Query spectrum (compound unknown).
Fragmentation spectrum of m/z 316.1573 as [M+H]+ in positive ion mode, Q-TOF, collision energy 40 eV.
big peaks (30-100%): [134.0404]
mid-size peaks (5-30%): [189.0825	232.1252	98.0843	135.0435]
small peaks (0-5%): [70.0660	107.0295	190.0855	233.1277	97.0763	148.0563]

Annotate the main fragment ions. 232.1252 C13H15FN3+, 189.0825 C11H10FN2+, 134.0404 C8H5FN+. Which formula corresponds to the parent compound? C16H18FN5O. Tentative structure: Cc1noc(C2CN(Cc3ccc(F)c(C#N)c3)CCN2C)n1.
